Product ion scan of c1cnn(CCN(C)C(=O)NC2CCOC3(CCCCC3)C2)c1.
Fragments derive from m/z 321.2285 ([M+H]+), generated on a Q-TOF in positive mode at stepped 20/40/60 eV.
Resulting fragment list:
[126.103,100] [C6H12N3+]  [253.192,22] [C14H25N2O2+]  [127.087,17] [C6H11N2O+]  [157.098,11] [C7H13N2O2+]  [101.072,10] [C4H9N2O+]  [321.229,6] [C17H29N4O2+]  [152.083,6] [C7H10N3O+]  [169.109,6] [C7H13N4O+]
Collision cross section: 184.4
